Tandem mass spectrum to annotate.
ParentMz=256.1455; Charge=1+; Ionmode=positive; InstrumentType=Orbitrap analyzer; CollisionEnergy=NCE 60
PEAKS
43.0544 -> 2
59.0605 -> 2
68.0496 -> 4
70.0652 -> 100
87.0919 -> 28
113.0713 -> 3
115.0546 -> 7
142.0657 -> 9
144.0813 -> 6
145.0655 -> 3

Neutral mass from [M+H]+: 256.1455 - 1.0073 = 255.1382 Da.
We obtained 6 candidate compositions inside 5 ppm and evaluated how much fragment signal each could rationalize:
C12H18FN3O2 -0.3 ppm, 85%
C7H19ClFN7 +3.0 ppm, 83%
C15H17N3O +4.2 ppm, 100%
C9H19F2N3O3 -4.8 ppm, 81%
Going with C15H17N3O here - most fragments fit it, +4.2 ppm off, RDBE 9.
My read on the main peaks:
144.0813 C10H10N+, loss of C5H8N2O
142.0657 C10H8N+, loss of C5H10N2O
87.0919 C4H11N2+, loss of C11H7NO
70.0652 C4H8N+, loss of C11H10N2O; pyrrolinium (proline/pyrrolidine immonium)
68.0496 C4H6N+, loss of C11H12N2O
The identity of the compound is N(C(=O)NC1CCNC1)c1cccc2ccccc12, formula C15H17N3O.
